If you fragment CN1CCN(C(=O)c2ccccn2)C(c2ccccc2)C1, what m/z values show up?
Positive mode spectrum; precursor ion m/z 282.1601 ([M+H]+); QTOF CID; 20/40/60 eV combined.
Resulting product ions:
+, ≤ 5 %: 264.150 [C17H18N3+]
++, 5–30 %: 106.029 [C6H4NO+] 134.097 [C9H12N+] 163.087 [C9H11N2O+] 282.160 [C17H20N3O+]
+++, > 30 %: 78.034 [C5H4N+] 105.045 [C6H5N2+] 149.072 [C8H9N2O+]
Collision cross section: 166.3
